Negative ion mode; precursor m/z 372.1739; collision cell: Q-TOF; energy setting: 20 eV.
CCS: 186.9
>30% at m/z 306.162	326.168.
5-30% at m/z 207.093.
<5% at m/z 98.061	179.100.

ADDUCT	[M+HCOO]-
FORMULA	C16H23F2N3O2
SMILES	CN(C)Cc1cc(CNC(=O)N2CC(F)CC2CO)ccc1F
